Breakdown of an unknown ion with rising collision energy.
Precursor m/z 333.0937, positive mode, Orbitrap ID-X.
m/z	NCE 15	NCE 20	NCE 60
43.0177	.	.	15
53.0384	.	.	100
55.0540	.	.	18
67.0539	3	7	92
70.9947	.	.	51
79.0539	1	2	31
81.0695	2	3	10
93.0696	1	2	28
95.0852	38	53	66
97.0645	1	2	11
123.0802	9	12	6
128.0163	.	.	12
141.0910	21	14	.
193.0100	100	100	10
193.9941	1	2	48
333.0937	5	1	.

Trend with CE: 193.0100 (C5H9N2O2S2+) dominant early, 53.0384 (C4H5+) dominant late.
ADDUCT	[M+H]+
FRAGMENTS	193.0100 C5H9N2O2S2+; 141.0910 C8H13O2+; 128.0163 C5H6NOS+; 123.0802 C8H11O+; 97.0645 C6H9O+; 95.0852 C7H11+; 93.0696 C7H9+; 81.0695 C6H9+
FORMULA	C13H20N2O4S2
SMILES	Cc1nc(S(=O)(=O)NC(=O)CCC2CCOCC2)sc1C
